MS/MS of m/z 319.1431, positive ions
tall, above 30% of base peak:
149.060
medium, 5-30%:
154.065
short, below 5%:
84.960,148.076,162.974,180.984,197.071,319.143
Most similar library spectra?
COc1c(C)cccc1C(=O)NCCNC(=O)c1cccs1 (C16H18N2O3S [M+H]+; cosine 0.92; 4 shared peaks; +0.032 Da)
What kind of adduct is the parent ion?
[M+H]+
Formula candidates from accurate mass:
C10H16F2N8O2 (-1.9 ppm), C20H18N2O2 (-3.2 ppm), C9H23FN4O5S (-4.7 ppm), C11H25F2N2O2PS (+5.0 ppm); 23 CHNOPSFCl formulas within 5 ppm
Assigned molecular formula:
C20H18N2O2
Compound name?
2-methoxy-4-methyl-N'-(1-naphthylmethylene)benzohydrazide
Top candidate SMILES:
Cc1ccc(C(=O)NN=Cc2cccc3ccccc23)c(OC)c1
Instrument:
Orbitrap ID-X
CE:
NCE 30
